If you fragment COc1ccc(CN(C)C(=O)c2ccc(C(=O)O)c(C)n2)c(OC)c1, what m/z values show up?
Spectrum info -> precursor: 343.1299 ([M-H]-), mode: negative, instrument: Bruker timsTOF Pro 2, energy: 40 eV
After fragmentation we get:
big peaks, over 30%: 149.072 [C8H9N2O-]; 161.049 [C9H7NO2-]; 164.072 [C9H10NO2-]; 269.094 [C15H13N2O3-]
mid-size peaks, 5 to 30%: 92.051 [C6H6N-]; 106.066 [C7H8N-]; 107.050 [C7H7O-]; 121.028 [C7H5O2-]; 134.027 [C7H4NO2-]; 146.024 [C8H4NO2-]; 163.088 [C9H11N2O-]; 176.035 [C9H6NO3-]
CCS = 180.5
